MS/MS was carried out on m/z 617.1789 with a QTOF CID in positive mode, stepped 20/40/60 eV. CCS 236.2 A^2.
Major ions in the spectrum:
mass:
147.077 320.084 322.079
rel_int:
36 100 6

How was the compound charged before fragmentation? [2M+Na]+
What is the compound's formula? C13H16FN3O2S
Assigned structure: CCc1[nH]nc(NS(=O)(=O)Cc2ccc(F)cc2)c1C
